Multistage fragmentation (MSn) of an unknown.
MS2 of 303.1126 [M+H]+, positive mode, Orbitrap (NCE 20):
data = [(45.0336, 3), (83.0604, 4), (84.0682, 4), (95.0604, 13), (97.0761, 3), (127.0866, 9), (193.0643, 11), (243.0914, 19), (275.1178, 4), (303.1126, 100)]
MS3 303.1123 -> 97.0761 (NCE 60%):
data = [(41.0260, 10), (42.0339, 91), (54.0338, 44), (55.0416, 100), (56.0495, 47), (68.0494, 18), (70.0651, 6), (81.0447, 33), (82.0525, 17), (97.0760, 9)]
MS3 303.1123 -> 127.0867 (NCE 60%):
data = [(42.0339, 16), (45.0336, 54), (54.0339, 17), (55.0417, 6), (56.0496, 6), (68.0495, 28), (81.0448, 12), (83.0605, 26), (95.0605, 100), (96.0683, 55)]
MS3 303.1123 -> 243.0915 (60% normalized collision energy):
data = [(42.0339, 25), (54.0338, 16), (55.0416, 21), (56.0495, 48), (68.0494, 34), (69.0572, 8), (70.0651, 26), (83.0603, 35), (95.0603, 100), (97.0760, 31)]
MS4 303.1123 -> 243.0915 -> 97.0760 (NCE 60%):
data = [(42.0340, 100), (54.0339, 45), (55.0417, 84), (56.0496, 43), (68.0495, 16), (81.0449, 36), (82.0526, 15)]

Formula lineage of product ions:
C11H19N4O4S+ -(C6H10N2O4S)-> C5H9N2+
C11H19N4O4S+ -(C5H8N2O3S)-> C6H11N2O+
C11H19N4O4S+ -(C2H4O2)-> C9H15N4O2S+ -(C4H6N2O2S)-> C5H9N2+
Q: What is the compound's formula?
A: C11H18N4O4S
Q: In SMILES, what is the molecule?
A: COCC(=O)N1CCN(S(=O)(=O)c2cn(C)cn2)CC1
Q: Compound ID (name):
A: 2-methoxy-1-{4-[(1-methyl-1H-imidazol-4-yl)sulfonyl]piperazin-1-yl}ethan-1-one
